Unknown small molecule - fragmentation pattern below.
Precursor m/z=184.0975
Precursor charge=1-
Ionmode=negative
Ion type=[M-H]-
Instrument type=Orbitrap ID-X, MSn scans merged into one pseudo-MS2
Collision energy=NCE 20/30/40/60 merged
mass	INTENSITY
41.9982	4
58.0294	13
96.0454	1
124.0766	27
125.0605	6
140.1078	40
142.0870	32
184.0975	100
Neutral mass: 185.1052. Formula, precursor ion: C9H14NO3-. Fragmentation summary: 142.0870 C7H12NO2-; 140.1078 C8H14NO-; 125.0605 C7H9O2-; 124.0766 C7H10NO-; 58.0294 C2H4NO-. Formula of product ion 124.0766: C7H10NO-. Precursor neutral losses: C2H2O (ketene) to 142.0870, CO2 (carbon dioxide) to 140.1078. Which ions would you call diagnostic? 41.9982 = cyanate. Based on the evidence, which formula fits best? C9H15NO3. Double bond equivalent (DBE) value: 3. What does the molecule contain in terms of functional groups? carboxylic acid; amide. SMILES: CC(=O)NC1CCC(C(=O)O)CC1.
